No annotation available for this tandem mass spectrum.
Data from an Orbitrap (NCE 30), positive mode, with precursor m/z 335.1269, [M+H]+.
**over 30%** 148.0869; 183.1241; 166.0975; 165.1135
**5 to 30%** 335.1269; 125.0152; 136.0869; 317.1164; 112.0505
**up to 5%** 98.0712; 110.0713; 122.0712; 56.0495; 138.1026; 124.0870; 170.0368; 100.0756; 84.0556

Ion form [M+H]+; neutral M computed as 335.1269 - 1.0073 = 334.1196.
Mass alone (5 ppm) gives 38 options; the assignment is C16H19ClN4O2, error -0.1 ppm, RDBE 9.
MS2 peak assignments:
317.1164 C16H18ClN4O+, loss of water (H2O)
183.1241 C8H15N4O+, loss of C8H5ClO
166.0975 C8H12N3O+, loss of C8H8ClNO
165.1135 C8H13N4+, loss of C8H7ClO2
148.0869 C8H10N3+, loss of C8H10ClNO2
136.0869 C7H10N3+, loss of C9H10ClNO2
125.0152 C7H6Cl+, loss of C9H14N4O2; chlorobenzyl
112.0505 C4H6N3O+, loss of C12H14ClNO
Best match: Cc1nc(C2CCC(CNC(=O)Cc3ccccc3Cl)O2)n[nH]1 [C16H19ClN4O2]
